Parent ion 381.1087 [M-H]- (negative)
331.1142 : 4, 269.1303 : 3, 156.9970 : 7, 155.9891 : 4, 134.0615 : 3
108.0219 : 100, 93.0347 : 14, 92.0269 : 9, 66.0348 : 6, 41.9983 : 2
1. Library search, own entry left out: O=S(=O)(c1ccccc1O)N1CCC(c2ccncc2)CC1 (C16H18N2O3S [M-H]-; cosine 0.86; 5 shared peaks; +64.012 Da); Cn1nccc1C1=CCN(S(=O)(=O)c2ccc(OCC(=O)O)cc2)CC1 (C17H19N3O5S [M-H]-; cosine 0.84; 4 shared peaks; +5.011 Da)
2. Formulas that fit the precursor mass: C16H22F3O5P (+0.7 ppm), C18H20F2N2O3S (-0.8 ppm), C11H26ClF2N4O2PS (-2.9 ppm), C14H24Cl2N4O4 (-3.9 ppm); 71 CHNOPSFCl formulas within 5 ppm
3. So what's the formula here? C18H20F2N2O3S
4. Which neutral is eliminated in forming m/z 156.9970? C12H14F2N2
5. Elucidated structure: O(c1ccccc1S(=O)(=O)Nc1cccc2c1CN(CCC)C2)C(F)F
6. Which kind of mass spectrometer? Orbitrap ID-X
7. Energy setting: NCE 60
